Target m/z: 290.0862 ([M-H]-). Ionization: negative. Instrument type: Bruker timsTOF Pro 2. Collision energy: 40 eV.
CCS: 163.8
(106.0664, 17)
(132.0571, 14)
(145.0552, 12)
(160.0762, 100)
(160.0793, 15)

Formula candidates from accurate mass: C15H17NO3S (+1.9 ppm), C13H19F2NS2 (+2.7 ppm), C15H14FNO4 (+9.6 ppm), C12H21NO3S2 (-9.7 ppm); 30 CHNOPSFCl formulas within 10 ppm. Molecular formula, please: C15H17NO3S. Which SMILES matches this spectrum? Cc1ccccc1NC(=O)C(C)S(=O)c1ccoc1C.
